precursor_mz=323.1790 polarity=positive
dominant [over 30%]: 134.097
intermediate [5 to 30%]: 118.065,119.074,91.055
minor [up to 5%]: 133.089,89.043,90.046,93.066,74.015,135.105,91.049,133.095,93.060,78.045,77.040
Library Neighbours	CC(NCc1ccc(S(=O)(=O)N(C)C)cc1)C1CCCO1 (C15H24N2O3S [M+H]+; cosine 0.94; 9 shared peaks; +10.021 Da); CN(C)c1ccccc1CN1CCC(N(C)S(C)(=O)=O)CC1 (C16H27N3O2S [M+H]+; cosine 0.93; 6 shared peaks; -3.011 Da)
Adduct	[M+H-H2O]+
Formula	C17H28N2O3S
Diagnostic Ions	91.055 = benzyl/tropylium
Smiles	CC(NCc1ccc(S(=O)(=O)N(C)C)cc1)C1(O)CCCCC1
Instrument	Bruker timsTOF Pro 2
Collision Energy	60 eV
Ccs	186.2
